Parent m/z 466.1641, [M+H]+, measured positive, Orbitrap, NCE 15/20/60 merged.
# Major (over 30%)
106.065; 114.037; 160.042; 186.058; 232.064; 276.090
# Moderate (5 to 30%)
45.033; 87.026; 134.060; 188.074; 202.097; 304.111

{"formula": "C21H27N3O7S", "class": "Beta lactams", "smiles": "CCOC(=O)OC(C)OC(=O)C1N2C(=O)C(NC(=O)C(N)c3ccccc3)C2SC1(C)C", "name": "bacampicillin"}
